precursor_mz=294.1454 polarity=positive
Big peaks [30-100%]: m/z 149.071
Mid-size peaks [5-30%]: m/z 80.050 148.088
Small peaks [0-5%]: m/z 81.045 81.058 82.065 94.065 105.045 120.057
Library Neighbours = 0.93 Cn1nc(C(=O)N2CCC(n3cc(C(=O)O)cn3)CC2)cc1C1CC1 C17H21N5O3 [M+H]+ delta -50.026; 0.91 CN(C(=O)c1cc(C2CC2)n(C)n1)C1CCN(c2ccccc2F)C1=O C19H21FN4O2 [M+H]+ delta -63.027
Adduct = [M+H]+
Formula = C14H19N3O4
Fragments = 149.071 C8H9N2O+; 148.088 C8H10N3+; 120.057 C6H6N3+; 94.065 C6H8N+; 81.058 C5H7N+; 81.045 C4H5N2+; 80.050 C5H6N+
Smiles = C(=O)(NC1(CC(=O)O)CCOC1)c1cc(C2CC2)n(C)n1
Instrument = Bruker timsTOF Pro 2
Collision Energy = 60 eV
Ccs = 168.0
